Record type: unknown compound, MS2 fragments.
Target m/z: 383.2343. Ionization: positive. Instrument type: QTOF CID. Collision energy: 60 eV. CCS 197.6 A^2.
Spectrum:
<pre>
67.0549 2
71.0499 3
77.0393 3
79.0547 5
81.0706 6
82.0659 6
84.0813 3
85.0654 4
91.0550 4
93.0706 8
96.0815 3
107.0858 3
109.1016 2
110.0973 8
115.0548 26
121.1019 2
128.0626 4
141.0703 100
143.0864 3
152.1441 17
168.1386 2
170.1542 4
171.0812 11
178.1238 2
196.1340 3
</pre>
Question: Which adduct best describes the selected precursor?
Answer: [M+H]+
Question: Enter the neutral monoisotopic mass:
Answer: 382.2256
Question: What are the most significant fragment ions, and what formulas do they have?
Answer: 171.0812 C12H11O+; 152.1441 C10H18N+; 141.0703 C11H9+; 115.0548 C9H7+; 110.0973 C7H12N+
Question: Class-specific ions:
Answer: 91.0550 = benzyl/tropylium
Question: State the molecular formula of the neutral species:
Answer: C23H30N2O3
Question: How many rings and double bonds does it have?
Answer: 10
Question: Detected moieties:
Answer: methoxy, urea, benzene ring, piperidine
Question: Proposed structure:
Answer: C1(C2CCN(C(=O)NCc3c(OC)ccc4ccccc34)CC2)CCCCO1
Question: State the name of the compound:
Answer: N-[(2-methoxynaphthalen-1-yl)methyl]-4-(oxan-2-yl)piperidine-1-carboxamide
